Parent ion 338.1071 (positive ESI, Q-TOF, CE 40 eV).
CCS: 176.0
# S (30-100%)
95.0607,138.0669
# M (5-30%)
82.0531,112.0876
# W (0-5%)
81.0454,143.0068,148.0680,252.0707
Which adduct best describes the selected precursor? [M+H]+
Composition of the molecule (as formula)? C16H17ClFN3O2
Identify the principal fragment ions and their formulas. 112.0876 C5H10N3+; 95.0607 C5H7N2+; 82.0531 C4H6N2+
Which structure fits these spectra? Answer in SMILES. O=C(NCCc1ncc[nH]1)C1CCOC1c1ccc(Cl)c(F)c1
